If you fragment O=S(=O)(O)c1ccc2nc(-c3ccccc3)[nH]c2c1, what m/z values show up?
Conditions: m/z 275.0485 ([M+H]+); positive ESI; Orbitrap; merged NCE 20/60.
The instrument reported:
92.0493 ... 3
108.0442 ... 4
166.0650 ... 4
193.0758 ... 19
194.0836 ... 70
195.0914 ... 8
226.0735 ... 9
275.0481 ... 100
